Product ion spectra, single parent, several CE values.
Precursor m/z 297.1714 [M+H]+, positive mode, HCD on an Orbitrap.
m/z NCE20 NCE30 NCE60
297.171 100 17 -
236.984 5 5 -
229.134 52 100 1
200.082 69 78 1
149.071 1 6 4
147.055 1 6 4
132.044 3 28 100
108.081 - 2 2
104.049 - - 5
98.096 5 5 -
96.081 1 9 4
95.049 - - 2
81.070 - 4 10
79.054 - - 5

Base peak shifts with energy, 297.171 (C17H21N4O+) first, then 132.044 (C8H6NO+) at the top of the ramp.
1. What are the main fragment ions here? 229.134 C14H17N2O+; 200.082 C11H10N3O+; 132.044 C8H6NO+
2. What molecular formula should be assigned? C17H20N4O
3. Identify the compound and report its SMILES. O=C(Nc1cccc(Cn2ccnc2)c1)N1C2CCC1CC2
